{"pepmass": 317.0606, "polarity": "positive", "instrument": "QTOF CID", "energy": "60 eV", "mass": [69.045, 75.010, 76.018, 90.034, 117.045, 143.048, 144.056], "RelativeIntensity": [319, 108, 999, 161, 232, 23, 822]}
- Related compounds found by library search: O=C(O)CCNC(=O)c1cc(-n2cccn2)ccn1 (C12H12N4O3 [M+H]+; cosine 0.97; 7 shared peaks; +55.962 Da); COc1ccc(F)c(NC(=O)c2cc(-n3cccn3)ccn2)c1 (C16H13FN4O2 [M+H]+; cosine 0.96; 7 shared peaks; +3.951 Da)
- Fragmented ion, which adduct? [M+H]+
- Formula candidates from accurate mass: C18H11F3S (-0.1 ppm), C15H10ClFN4O (+1.9 ppm), C12H16N2O4S2 (-5.8 ppm), C14H14ClFO5 (+6.2 ppm), C9H13N6O3PS (+8.2 ppm); 79 CHNOPSFCl formulas within 10 ppm
- Identify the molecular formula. C15H10ClFN4O
- Which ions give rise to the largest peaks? 144.056 C8H6N3+; 90.034 C6H4N+; 76.018 C5H2N+; 69.045 C3H5N2+
- Rings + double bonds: 12
- Putative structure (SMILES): O=C(Nc1cc(F)cc(Cl)c1)c1cc(-n2cccn2)ccn1
